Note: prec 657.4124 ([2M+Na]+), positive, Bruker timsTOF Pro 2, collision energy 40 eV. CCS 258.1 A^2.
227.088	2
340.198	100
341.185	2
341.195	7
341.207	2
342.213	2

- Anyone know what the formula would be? C18H27N3O2
